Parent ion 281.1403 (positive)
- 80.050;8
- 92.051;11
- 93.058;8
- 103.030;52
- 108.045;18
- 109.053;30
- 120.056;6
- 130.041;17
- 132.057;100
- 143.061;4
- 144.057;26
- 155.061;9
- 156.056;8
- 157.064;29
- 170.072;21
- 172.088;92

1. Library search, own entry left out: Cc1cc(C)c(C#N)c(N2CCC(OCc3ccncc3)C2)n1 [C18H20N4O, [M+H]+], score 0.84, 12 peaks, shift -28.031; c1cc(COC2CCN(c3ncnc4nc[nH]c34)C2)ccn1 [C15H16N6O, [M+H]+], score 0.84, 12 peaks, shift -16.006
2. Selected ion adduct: [M+H]+
3. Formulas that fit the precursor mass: C13H17FN4O2 (-1.9 ppm), C16H16N4O (+2.2 ppm), C9H13FN10 (+7.7 ppm); 19 CHNOPSFCl formulas within 10 ppm
4. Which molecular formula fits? C16H16N4O
5. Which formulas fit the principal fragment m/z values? 172.088 C10H10N3+, 132.057 C7H6N3+, 103.030 C6H3N2+
6. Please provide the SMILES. N#Cc1ccc(N2CCC(OCc3ccncc3)C2)nc1
7. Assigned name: 6-{3-[(pyridin-4-yl)methoxy]pyrrolidin-1-yl}pyridine-3-carbonitrile
8. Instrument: Bruker timsTOF Pro 2
9. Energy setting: 40 eV
10. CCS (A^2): 160.9
